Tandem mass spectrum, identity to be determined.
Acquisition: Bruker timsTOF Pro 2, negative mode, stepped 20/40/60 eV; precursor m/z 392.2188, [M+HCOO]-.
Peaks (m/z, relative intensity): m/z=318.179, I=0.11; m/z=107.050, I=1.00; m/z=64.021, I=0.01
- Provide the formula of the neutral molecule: C19H29N3O3
- Proposed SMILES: N(C)C(=O)CN1CCC(NC(=O)CCCOc2cccc(C)c2)CC1
